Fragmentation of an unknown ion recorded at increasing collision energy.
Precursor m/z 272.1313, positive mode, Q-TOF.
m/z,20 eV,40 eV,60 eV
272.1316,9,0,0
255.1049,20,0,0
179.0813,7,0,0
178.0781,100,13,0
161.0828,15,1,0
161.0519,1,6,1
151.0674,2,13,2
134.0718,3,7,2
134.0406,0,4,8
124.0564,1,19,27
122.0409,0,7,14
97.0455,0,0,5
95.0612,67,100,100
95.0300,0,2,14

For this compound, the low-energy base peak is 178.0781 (C9H9FN3+) and the high-energy base peak is 95.0612 (C5H7N2+).
Question: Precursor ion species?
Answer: [M+H]+
Question: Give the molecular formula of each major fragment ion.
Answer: 255.1049 C14H12FN4+, 178.0781 C9H9FN3+, 161.0828 C8H9N4+, 95.0612 C5H7N2+, 95.0300 C6H4F+
Question: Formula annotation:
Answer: C14H14FN5
Question: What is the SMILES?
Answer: Cc1cc(CNc2cnn(-c3ccccc3F)c2)[nH]n1
